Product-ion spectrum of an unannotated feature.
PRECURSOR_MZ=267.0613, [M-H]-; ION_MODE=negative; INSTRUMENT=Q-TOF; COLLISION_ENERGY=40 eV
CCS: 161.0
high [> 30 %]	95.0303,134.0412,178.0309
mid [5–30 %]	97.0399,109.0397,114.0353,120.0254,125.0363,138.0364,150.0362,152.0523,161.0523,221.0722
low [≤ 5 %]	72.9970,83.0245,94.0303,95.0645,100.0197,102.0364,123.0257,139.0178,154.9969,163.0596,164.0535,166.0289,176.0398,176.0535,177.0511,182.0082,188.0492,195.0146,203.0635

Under [M-H]-, neutral M equals 267.0613 + 1.0073 = 268.0686 Da.
Of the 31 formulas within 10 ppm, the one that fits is C12H13FN2O2S (+1.5 ppm, RDBE 7).
Diagnostic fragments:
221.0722 C11H10FN2O2-, loss of CH2S
178.0309 C9H5FNO2-, loss of C3H7NS
161.0523 C9H6FN2-, loss of C3H6O2S
152.0523 C8H7FNO-, loss of C4H5NOS
150.0362 C8H5FNO-, loss of C4H7NOS
138.0364 C7H5FNO-, loss of C5H7NOS
134.0412 C8H5FN-, loss of C4H7NO2S
114.0353 C8H4N-, loss of C4H8FNO2S
95.0303 C6H4F-, loss of C6H8N2O2S
Cleavage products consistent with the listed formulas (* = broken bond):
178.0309 *C(=O)CNC(=O)c1ccc(F)cc1
152.0523 *CNC(=O)c1ccc(F)cc1
150.0362 *CNC(=O)c1ccc(F)cc1
138.0364 *NC(=O)c1ccc(F)cc1
Annotated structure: 2-[(4-fluorophenyl)formamido]-N-(thietan-3-yl)acetamide (C12H13FN2O2S), O=C(CNC(=O)c1ccc(F)cc1)NC1CSC1
